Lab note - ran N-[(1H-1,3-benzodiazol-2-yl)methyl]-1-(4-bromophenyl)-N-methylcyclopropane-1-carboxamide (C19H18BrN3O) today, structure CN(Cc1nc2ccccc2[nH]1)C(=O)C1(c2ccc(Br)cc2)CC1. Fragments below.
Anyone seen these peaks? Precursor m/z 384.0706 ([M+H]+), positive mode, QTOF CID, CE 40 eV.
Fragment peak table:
MZ | 115.0549 | 116.0626 | 131.0609 | 194.9809
Rel. Int. | 9 | 100 | 34 | 7
ion | C9H7+ | C9H8+ | C8H7N2+ | C9H8Br+
